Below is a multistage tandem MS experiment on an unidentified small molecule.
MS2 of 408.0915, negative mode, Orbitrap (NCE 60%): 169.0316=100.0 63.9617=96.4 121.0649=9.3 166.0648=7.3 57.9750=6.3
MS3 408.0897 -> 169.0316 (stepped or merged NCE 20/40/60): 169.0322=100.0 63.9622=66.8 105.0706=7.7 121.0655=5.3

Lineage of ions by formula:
C22H18NO5S- -(C14H9NO3)-> C8H9O2S-
Question: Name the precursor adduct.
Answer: [M-H]-
Question: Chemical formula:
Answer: C22H19NO5S
Question: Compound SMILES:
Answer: CCc1ccc(S(=O)(=O)Nc2cc3c(C(=O)O)c(C)oc3c3ccccc23)cc1
